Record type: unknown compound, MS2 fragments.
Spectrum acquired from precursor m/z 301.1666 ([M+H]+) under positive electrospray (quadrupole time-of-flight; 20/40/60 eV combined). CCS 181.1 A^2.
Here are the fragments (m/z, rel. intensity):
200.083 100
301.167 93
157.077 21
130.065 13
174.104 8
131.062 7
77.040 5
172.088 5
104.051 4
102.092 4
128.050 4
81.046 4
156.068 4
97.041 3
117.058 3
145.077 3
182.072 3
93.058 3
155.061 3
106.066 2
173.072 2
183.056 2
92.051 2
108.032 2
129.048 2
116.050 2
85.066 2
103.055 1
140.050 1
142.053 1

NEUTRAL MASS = 300.1586
PRECURSOR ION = C16H21N4O2+
FRAGMENTS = 200.083 C11H10N3O+; 174.104 C10H12N3+; 172.088 C10H10N3+; 157.077 C10H9N2+; 77.040 C6H5+
DIAGNOSTIC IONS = 77.040 = phenyl
FORMULA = C16H20N4O2
GROUPS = urea; benzene ring; pyrazole
NAME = 3-(3-methyl-1-phenyl-1H-pyrazol-4-yl)-1-(oxan-3-yl)urea
SMILES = Cc1nn(-c2ccccc2)cc1NC(=O)NC1CCCOC1
